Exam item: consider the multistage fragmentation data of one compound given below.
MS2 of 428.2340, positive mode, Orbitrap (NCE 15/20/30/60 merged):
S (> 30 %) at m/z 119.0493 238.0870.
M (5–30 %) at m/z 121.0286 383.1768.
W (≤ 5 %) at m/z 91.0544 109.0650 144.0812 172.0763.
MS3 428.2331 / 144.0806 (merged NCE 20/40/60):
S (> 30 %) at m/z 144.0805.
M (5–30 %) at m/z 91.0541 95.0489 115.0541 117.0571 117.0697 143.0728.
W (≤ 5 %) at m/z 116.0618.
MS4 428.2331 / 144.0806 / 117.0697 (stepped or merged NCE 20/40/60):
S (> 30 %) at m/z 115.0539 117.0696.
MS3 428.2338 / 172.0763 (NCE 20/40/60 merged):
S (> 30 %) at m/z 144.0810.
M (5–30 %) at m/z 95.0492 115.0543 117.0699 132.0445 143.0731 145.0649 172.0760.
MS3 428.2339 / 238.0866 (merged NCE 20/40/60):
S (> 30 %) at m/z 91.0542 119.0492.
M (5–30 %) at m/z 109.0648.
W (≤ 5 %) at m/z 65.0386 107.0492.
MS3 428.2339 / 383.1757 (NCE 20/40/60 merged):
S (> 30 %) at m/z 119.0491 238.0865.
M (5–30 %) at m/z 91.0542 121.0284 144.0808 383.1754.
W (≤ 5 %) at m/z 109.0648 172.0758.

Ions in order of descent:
C27H30N3O2+, minus C17H20N2O2 gives C10H10N+, minus CHN gives C9H9+
C27H30N3O2+, minus C16H20N2O gives C11H10NO+
C27H30N3O2+, minus C12H18N2 gives C15H12NO2+
C27H30N3O2+, minus C2H7N gives C25H23N2O2+
PRECURSOR_TYPE: [M+H]+
Give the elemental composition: C27H29N3O2
2D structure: N1(C(=O)c2ccc(NC(=O)c3ccccc3C)cc2)CCCC(N(C)C)c2ccccc21
Proposed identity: Mozavaptan
